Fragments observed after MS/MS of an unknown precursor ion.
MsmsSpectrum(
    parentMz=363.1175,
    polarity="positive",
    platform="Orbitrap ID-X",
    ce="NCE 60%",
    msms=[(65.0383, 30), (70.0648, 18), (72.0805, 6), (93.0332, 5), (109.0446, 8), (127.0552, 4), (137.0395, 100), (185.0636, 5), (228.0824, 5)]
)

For [M+H]+ the neutral molecule weighs 363.1175 - 1.0073 = 362.1102.
Mass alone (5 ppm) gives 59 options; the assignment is C18H19FN2O3S, error +0.5 ppm, RDBE 10.
Interpretation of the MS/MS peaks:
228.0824 C14H11FNO+, loss of C4H9NO2S
137.0395 C8H6FO+, loss of C10H14N2O2S
109.0446 C7H6F+, loss of C11H14N2O3S; fluorobenzyl
72.0805 C4H10N+, loss of C14H10FNO3S
70.0648 C4H8N+, loss of C14H12FNO3S; pyrrolinium (proline/pyrrolidine immonium)
Substructures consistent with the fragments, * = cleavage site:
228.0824 *c1ccc(NC(=O)c2ccc(F)c(C)c2)cc1
137.0395 *C(=O)c1ccc(F)c(C)c1
109.0446 *c1ccc(F)c(C)c1
72.0805 *N1CCCC1
Final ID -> Cc1cc(C(=O)Nc2ccc(S(=O)(=O)N3CCCC3)cc2)ccc1F | C18H19FN2O3S
